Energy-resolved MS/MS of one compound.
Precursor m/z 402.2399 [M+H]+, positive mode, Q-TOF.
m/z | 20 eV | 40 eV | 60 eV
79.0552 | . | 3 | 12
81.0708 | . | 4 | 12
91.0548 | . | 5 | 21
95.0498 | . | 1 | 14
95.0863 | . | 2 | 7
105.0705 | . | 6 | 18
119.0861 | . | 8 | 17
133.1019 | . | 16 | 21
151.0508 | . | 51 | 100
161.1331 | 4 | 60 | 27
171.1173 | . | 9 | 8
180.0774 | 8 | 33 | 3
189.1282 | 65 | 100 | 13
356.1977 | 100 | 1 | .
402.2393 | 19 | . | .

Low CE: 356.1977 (C20H26N3O3+) most intense. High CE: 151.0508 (C7H7N2O2+) most intense.
fragments: 356.1977 C20H26N3O3+; 189.1282 C13H17O+; 180.0774 C8H10N3O2+; 161.1331 C12H17+; 151.0508 C7H7N2O2+; 133.1019 C10H13+; 119.0861 C9H11+; 105.0705 C8H9+
formula: C22H31N3O4
smiles: C12CC3CC(C1)C(C(CNC(=O)c1c(C)c(C)n[nH]c1=O)C(=O)OCC)C(C2)C3
